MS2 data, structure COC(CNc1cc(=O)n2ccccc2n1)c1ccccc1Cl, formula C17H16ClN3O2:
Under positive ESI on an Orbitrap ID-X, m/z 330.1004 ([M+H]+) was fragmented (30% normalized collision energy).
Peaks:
strong (>30%): 298.074 [C16H13ClN3O+]
medium (5-30%): 330.100 [C17H17ClN3O2+] 270.079 [C15H13ClN3+] 154.042 [C8H9ClN+] 145.039 [C8H5N2O+] 95.060
weak (<5%): 204.021
